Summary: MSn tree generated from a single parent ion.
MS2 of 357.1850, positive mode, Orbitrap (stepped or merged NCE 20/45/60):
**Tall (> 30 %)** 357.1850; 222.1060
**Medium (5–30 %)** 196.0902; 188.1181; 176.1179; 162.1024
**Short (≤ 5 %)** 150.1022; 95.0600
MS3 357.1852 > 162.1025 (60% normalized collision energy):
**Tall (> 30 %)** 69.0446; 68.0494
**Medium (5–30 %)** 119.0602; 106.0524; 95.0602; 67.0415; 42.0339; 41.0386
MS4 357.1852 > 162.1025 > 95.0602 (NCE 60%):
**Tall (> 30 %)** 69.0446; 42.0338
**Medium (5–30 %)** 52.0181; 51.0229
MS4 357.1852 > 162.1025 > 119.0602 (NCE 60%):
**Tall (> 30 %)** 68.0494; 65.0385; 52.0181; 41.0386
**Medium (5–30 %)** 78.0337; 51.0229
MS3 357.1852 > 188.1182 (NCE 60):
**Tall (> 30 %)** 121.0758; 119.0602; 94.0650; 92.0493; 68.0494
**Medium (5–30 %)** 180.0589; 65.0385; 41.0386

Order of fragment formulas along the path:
C18H25N6S+ -(C9H13N3S)-> C9H12N3+ -(C2H5N)-> C7H7N2+
C18H25N6S+ -(C7H11N3S)-> C11H14N3+
Ion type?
[M+H]+
Give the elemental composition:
C18H24N6S
Compound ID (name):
4-[4-(2-cyclopropylpyrimidin-4-yl)piperazin-1-yl]-5,6-dimethyl-2-(methylsulfanyl)pyrimidine
Structure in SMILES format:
CSc1nc(C)c(C)c(N2CCN(c3ccnc(C4CC4)n3)CC2)n1
